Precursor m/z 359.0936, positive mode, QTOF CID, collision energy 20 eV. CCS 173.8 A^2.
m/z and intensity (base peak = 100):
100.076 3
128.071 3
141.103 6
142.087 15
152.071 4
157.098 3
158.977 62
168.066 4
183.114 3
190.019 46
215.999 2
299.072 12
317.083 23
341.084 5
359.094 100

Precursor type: [M+H]+. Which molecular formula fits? C16H20Cl2N2O3. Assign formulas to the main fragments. 317.083 C14H19Cl2N2O2+; 299.072 C14H17Cl2N2O+; 190.019 C8H10Cl2N+; 158.977 C7H5Cl2+; 142.087 C7H12NO2+. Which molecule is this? 1-acetyl-N-[(2,6-dichlorophenyl)methyl]-3-hydroxy-N-methylpiperidine-3-carboxamide. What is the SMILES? CC(=O)N1CCCC(O)(C(=O)N(C)Cc2c(Cl)cccc2Cl)C1.
